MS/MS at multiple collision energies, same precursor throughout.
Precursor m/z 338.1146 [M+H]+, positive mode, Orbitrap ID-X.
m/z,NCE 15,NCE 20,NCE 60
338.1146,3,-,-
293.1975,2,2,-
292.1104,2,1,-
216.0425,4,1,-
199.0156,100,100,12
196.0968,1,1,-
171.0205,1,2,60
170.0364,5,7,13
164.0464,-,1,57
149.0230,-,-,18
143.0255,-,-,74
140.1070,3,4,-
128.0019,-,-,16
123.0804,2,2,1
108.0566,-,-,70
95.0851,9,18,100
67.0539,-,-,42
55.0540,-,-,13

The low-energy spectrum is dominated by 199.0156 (C9H8ClO3+), the high-energy spectrum by 95.0851 (C7H11+).
FRAGMENTS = 199.0156 C9H8ClO3+; 171.0205 C8H8ClO2+; 170.0364 C8H9ClNO+; 149.0230 C8H5O3+; 143.0255 C7H8ClO+; 128.0019 C6H5ClO+; 95.0851 C7H11+; 67.0539 C5H7+
FORMULA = C17H20ClNO4
SMILES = C(C(=O)NC(C(=O)O)c1ccc(OC)c(Cl)c1)C1=CCCCC1
